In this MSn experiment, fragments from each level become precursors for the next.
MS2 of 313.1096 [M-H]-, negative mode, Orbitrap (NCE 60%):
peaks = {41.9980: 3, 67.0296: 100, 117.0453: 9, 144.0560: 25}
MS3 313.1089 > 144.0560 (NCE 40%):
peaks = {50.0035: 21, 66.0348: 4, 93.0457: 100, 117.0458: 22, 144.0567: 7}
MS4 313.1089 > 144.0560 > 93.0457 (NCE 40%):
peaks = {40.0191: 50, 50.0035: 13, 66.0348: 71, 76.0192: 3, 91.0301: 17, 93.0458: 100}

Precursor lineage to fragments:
C19H13N4O- -(C11H7NO)-> C8H6N3- -(C3HN)-> C5H5N2-
Question: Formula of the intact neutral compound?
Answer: C19H14N4O
Question: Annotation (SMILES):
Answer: O=C(Nc1ccc2ccccc2c1)c1ccc(-n2cccn2)nc1
